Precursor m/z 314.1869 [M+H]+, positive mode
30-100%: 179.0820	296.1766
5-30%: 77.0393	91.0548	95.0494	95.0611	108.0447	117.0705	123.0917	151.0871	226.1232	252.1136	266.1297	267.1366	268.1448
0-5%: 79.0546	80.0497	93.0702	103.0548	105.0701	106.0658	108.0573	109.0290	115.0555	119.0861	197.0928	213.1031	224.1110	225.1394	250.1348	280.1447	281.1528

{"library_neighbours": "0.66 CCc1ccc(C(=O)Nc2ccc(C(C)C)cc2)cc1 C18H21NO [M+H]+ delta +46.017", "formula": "C18H23N3O2", "precursor_ion": "C18H24N3O2+", "neutral_losses": "H2O (water) to 296.1766", "name": "5,6-diethyl-N-(3-ethyl-4-methylphenyl)-3-oxo-2,3-dihydropyridazine-4-carboxamide", "smiles": "CCc1cc(NC(=O)c2c(CC)c(CC)n[nH]c2=O)ccc1C", "instrument": "Bruker timsTOF Pro 2", "collision_energy": "40 eV", "ccs": "178.6"}
